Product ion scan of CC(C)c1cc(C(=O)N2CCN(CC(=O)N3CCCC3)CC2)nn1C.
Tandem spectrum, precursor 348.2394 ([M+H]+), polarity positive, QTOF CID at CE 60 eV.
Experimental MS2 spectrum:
s, over 30%: 151.087 [C8H11N2O+]
m, 5 to 30%: 108.069 [C6H8N2+], 136.064, 150.103 [C8H12N3+]
w, up to 5%: 194.130 [C10H16N3O+]
